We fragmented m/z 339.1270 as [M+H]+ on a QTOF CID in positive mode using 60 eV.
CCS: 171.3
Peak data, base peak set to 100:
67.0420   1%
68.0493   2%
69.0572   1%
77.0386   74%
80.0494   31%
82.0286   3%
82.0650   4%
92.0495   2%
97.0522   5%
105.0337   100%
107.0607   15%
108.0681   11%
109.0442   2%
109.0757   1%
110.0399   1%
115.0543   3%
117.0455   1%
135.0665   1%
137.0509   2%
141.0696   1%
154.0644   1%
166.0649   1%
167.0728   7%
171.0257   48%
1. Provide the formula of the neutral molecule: C15H16F2N4O3
2. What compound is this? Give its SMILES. COC1CN(Cc2cccc3c2OC(F)(F)O3)CC1c1c[nH]nn1
